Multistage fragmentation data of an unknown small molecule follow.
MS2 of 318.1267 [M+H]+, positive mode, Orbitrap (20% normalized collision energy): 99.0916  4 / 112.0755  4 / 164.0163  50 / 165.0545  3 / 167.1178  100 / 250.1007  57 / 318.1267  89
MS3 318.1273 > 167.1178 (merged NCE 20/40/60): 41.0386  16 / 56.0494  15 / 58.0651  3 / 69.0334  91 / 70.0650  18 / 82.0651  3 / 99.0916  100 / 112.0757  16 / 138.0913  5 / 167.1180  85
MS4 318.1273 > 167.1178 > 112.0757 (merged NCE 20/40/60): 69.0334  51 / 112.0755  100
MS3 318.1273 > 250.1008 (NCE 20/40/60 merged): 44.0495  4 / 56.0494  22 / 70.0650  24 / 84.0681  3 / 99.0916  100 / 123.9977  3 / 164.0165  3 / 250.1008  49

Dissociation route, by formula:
C16H20N3O2S+ -(C7H5NOS)-> C9H15N2O+ -(C3H5N)-> C6H10NO+
C16H20N3O2S+ -(C4H4O)-> C12H16N3OS+
Q: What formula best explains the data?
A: C16H19N3O2S
Q: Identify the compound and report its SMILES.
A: C1CN(Cc2nc(-c3ccco3)cs2)CCN1C(=O)C1CC1
